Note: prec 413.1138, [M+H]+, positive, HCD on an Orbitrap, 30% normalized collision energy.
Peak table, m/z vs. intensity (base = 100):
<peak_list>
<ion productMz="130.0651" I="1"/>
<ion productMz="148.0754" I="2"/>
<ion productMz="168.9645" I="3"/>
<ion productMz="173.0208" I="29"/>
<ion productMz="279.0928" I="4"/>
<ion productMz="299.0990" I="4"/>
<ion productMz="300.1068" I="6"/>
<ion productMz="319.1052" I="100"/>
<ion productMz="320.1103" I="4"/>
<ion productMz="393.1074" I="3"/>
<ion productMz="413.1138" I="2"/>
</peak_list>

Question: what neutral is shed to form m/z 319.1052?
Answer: C2H6O2S
Question: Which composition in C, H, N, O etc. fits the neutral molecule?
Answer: C19H19F3N2O3S
Question: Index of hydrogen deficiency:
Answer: 10
Question: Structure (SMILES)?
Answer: C1CCN(S(=O)(=O)CC)c2ccc(NC(=O)c3ccccc3C(F)(F)F)cc21
